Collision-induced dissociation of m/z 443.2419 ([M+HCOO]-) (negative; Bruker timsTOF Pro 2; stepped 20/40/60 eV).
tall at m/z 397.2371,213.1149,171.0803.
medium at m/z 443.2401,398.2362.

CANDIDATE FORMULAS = C19H39ClO6 (+0.5 ppm), C12H32FN10O2P (+1.4 ppm), C21H30N6O2 (+1.7 ppm), C20H34F4O3 (-1.8 ppm), C18H31F5N4 (-8.0 ppm); 53 CHNOPSFCl formulas within 10 ppm
FORMULA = C21H30N6O2
SMILES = CC1(C)COCCN1CCNC(=O)N1CCn2c(Cc3ccccc3)nnc2C1
